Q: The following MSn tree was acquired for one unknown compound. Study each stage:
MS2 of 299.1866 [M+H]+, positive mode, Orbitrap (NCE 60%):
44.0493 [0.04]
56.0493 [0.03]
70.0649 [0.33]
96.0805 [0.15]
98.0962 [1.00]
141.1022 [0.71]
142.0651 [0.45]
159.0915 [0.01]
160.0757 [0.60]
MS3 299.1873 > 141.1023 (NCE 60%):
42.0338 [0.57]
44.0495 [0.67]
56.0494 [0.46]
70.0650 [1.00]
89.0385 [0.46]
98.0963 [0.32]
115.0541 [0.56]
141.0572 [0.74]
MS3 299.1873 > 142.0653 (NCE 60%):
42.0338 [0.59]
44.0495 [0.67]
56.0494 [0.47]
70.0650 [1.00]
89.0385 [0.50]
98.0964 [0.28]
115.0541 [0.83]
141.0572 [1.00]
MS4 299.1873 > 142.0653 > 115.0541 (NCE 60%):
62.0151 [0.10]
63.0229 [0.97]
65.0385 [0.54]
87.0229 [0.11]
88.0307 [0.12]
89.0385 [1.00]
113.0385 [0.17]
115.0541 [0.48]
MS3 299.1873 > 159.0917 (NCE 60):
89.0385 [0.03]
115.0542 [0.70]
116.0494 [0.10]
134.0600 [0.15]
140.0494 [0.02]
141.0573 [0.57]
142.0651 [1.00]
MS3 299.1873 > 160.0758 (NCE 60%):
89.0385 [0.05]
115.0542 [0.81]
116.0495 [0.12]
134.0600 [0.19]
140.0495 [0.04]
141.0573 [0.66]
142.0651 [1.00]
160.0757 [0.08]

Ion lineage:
C17H23N4O+ -(C10H10N2)-> C7H13N2O+
C17H23N4O+ -(C7H15N3O)-> C10H8N+ -(CHN)-> C9H7+
C17H23N4O+ -(C7H12N2O)-> C10H11N2+
Question: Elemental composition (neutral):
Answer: C17H22N4O
Question: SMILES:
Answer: CN1CCCC1CNC(=O)NCc1cccc2cccnc12
